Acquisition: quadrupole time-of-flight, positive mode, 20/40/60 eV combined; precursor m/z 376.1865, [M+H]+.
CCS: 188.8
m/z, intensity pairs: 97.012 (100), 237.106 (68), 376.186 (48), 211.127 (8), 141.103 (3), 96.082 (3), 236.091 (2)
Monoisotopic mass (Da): 375.1781
Q: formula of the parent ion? C20H27FN3OS+
Fragment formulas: 237.106 C12H17N2OS+, 141.103 C7H13N2O+, 96.082 C6H10N+
Which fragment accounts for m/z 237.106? C12H17N2OS+
What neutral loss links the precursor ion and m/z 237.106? C8H10FN
Formula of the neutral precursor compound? C20H26FN3OS
Total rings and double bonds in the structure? 9
Contained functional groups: tertiary amine; urea; benzene ring; piperidine; thiophene; aryl fluoride
Give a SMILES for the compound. O=C(NCCc1ccccc1F)NCC1CCCN(Cc2cccs2)C1
Name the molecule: 3-[2-(2-fluorophenyl)ethyl]-1-({1-[(thiophen-2-yl)methyl]piperidin-3-yl}methyl)urea
